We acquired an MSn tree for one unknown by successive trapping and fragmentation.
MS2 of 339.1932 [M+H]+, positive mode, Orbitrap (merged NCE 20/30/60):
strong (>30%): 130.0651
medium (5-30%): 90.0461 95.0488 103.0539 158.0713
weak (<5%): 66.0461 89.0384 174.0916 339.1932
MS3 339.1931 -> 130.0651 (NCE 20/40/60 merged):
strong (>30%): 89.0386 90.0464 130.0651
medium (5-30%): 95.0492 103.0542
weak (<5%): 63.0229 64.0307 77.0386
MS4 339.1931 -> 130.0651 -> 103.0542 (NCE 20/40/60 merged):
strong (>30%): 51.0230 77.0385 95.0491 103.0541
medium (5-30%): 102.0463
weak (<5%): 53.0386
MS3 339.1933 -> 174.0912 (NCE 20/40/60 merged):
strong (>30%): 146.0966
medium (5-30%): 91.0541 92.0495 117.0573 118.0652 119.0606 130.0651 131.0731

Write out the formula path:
C18H23N6O+ -(C9H15N5O)-> C9H8N+ -(CHN)-> C8H7+
C18H23N6O+ -(C7H11N5)-> C11H12NO+
Question: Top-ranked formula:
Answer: C18H22N6O
Question: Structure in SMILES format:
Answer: c1cc(-n2ccnn2)ccc1CNC1CC(Cn2cccn2)CC1O
